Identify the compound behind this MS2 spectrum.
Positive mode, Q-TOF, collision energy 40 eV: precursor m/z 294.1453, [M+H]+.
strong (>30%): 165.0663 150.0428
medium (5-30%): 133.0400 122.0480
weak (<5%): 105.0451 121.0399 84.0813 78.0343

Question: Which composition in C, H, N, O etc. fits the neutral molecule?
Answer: C14H19N3O4
Question: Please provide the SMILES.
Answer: c1(NC(=O)N2CCC(C)(C(=O)O)C2)ccc(OC)nc1C
Question: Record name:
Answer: 1-[(6-methoxy-2-methylpyridin-3-yl)carbamoyl]-3-methylpyrrolidine-3-carboxylic acid
